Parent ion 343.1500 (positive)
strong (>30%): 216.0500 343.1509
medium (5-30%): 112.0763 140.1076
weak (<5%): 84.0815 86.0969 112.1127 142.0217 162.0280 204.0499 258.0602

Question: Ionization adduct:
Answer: [M+H]+
Question: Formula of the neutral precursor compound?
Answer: C14H17F3N6O
Question: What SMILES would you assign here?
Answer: O=C(CCNc1cc(C(F)(F)F)nc2ncnn12)N1CCCCC1
Question: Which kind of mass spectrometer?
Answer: Bruker timsTOF Pro 2
Question: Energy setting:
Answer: 20/40/60 eV combined
Question: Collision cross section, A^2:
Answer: 181.3
